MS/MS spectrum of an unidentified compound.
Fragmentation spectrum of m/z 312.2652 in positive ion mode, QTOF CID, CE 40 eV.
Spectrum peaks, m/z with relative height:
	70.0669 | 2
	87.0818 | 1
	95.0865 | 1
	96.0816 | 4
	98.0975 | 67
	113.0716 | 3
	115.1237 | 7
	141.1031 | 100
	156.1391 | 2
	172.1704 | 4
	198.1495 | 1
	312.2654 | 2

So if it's [M+H]+, the molecule itself is 312.2652 - 1.0073 = 311.2579 Da.
4 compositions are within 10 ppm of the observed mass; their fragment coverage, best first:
C17H33N3O2 +2.1 ppm, 62%
C10H30FN9O +7.0 ppm, 6%
C12H31F2N7 -9.6 ppm, 4%
C15H32F3N3 +9.9 ppm, 4%
Scoring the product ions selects C17H33N3O2 (mass error +2.1 ppm, RDBE 3).
Diagnostic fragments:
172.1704 C10H22NO+, loss of C7H12N2O
141.1031 C7H13N2O+, loss of C10H21NO
115.1237 C6H15N2+, loss of C11H19NO2
98.0975 C6H12N+, loss of C11H22N2O2
96.0816 C6H10N+, loss of C11H24N2O2
Suggested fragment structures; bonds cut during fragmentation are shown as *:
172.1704 *NCC1CCCOC1C(C)(C)C
141.1031 *C(=O)NC1CCN(C)CC1
115.1237 *NC1CCN(C)CC1
98.0975 *C1CCN(C)CC1
So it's CN1CCC(NC(=O)NCC2CCCOC2C(C)(C)C)CC1, which fits C17H33N3O2.
